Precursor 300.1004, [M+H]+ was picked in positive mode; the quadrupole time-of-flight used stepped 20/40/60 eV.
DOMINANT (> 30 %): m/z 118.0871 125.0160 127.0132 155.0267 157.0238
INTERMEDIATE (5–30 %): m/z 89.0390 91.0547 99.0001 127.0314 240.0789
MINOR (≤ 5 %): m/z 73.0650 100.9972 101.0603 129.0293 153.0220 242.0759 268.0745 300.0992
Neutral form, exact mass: 299.0924
Formula, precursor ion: C14H19ClNO4+
Interpreted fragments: 155.0267 C8H8ClO+, 125.0160 C7H6Cl+, 118.0871 C5H12NO2+
Any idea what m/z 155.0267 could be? C8H8ClO+
Assign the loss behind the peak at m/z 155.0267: C6H11NO3
Class-specific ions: 125.0160 = chlorobenzyl; 91.0547 = benzyl/tropylium
What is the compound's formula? C14H18ClNO4
double_bond_equivalents: 6
Which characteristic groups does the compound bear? ester; amide; methoxy; benzene ring; aryl chloride
Please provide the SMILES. COC(=O)C(C)(C)NC(=O)Cc1cc(Cl)ccc1OC
